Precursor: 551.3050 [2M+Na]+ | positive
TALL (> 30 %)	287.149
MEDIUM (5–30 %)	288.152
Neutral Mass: 264.1586
Formula: C13H20N4O2
Fragments: 287.149 C13H20N4NaO2+
Rdbe: 6
Instrument: Bruker timsTOF Pro 2
Collision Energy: stepped 20/40/60 eV
Ccs: 248.3
